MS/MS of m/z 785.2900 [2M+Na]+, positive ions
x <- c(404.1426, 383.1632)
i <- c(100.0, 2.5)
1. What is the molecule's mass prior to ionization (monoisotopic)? 381.1511
2. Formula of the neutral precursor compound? C21H23N3O2S
3. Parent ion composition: C42H46N6NaO4S2+
4. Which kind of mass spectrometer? Bruker timsTOF Pro 2
5. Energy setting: 20 eV
6. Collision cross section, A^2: 274.9
